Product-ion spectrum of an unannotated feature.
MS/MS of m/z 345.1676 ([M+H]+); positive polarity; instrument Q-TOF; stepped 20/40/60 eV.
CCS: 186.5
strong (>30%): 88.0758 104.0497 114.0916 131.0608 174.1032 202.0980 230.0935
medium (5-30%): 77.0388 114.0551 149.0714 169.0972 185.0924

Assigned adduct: [M+H]+. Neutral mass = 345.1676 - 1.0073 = 344.1603 Da.
Note: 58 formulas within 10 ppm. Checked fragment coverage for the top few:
C16H20N6O3 +1.8 ppm, 100%
C10H21N10O2P +4.8 ppm, 100%
C14H17FN10 -5.4 ppm, 96%
Result: C16H20N6O3 (+1.8 ppm, RDBE 10). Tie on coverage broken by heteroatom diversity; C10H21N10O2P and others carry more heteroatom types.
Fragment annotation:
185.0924 C8H13N2O3+, loss of C8H8N4
169.0972 C8H13N2O2+, loss of C8H8N4O
114.0916 C6H12NO+, loss of C10H9N5O2
114.0551 C5H8NO2+, loss of C11H13N5O
88.0758 C4H10NO+, loss of C12H11N5O2
Substructure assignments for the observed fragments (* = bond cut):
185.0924 *C(=O)NC(C)C(=O)N1CCOCC1
114.0551 *C(=O)N1CCOCC1
88.0758 *N1CCOCC1
Annotation: CC(NC(=O)Cn1nnc(-c2ccccc2)n1)C(=O)N1CCOCC1, C16H20N6O3
